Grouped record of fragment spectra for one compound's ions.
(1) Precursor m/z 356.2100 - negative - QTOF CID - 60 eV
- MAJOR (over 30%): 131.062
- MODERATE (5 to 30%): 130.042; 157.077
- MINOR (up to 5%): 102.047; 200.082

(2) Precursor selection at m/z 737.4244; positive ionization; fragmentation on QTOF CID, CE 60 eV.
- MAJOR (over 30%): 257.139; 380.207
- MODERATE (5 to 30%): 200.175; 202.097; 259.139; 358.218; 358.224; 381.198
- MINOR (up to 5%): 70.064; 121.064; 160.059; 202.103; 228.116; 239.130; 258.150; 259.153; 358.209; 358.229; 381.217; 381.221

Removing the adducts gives 357.2173 from 356.2100 as [M-H]-; 357.2176 from 737.4244 as [2M+Na]+.
1. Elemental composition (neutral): C19H27N5O2
2. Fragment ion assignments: from the [M-H]- precursor, 200.082 C11H10N3O-; 131.062 C8H7N2-; 130.042 C7H4N3-
3. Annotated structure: CCN(CC)C(=O)CN1CCN(C(=O)c2n[nH]c3ccc(C)cc23)CC1
